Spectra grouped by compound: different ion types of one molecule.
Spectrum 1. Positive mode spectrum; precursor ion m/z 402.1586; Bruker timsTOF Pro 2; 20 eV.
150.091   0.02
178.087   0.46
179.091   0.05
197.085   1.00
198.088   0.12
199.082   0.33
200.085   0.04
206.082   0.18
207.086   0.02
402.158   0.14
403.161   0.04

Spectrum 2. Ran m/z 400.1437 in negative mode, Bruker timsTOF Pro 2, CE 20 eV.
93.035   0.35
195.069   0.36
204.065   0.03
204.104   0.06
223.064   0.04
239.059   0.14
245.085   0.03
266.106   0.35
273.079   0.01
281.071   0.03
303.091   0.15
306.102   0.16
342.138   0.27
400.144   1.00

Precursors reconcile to 401.1513 from 402.1586 as [M+H]+; 401.1510 from 400.1437 as [M-H]-.
MolecularFormula: C21H24ClN3O3
For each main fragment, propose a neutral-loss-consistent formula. from the [M-H]- precursor, 342.138 C19H21ClN3O-, 306.102 C15H17ClN3O2-, 266.106 C13H17ClN3O-, 195.069 C10H12ClN2-, 93.035 C6H5O-
Resolved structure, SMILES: CC(NC(=O)COc1ccccc1)C(=O)N1CCN(c2cccc(Cl)c2)CC1
